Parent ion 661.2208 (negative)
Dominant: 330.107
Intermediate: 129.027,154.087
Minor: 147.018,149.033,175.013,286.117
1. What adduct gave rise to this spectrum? [2M-H]-
2. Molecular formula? C14H16F3N3O3
3. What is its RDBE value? 7
4. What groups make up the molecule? carboxylic acid, amide, piperidine, pyrazole, trifluoromethyl
5. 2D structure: O=C(O)C1CC12CCN(C(=O)Cn1ccc(C(F)(F)F)n1)CC2
6. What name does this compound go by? 6-{2-[3-(trifluoromethyl)-1H-pyrazol-1-yl]acetyl}-6-azaspiro[2.5]octane-1-carboxylic acid
7. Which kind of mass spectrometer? Bruker timsTOF Pro 2
8. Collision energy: 20/40/60 eV combined
9. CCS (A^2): 243.1
